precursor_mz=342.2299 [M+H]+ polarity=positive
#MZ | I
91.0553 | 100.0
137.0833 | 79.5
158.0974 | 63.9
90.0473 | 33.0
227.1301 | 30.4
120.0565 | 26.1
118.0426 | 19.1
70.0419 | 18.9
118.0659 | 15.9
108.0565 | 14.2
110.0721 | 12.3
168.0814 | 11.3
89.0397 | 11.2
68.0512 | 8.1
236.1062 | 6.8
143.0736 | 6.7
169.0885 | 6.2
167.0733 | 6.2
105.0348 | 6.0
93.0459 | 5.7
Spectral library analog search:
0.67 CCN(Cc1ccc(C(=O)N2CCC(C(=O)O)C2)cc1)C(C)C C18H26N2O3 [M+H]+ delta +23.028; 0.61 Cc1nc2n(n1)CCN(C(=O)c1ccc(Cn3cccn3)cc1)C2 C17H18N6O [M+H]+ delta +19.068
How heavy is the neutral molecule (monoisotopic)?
341.2216
Which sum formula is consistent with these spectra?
C19H27N5O
Give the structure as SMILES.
CCN(Cc1ccc(C(=O)N2CCC(c3nnc[nH]3)C2)cc1)C(C)C
So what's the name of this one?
ethyl(propan-2-yl)({4-[3-(4H-1,2,4-triazol-3-yl)pyrrolidine-1-carbonyl]phenyl}methyl)amine
Instrument:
Bruker timsTOF Pro 2
Collision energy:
60 eV
Collision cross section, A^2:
196.0
